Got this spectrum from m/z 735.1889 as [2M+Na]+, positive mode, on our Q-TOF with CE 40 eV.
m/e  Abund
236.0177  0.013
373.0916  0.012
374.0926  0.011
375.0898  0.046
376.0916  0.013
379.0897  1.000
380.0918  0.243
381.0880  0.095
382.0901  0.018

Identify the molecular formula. C19H17FN2O2S. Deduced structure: CCc1ccc(NC(=O)Cn2c(-c3cccc(F)c3)csc2=O)cc1.
